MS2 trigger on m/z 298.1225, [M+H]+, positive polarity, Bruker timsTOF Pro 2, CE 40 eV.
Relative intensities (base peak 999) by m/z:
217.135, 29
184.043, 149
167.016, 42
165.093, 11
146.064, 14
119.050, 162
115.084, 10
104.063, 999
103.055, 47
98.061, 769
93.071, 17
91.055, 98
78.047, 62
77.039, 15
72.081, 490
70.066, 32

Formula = C13H19N3O3S
Smiles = NS(=O)(=O)Cc1ccc(CNC(=O)N2CCCC2)cc1
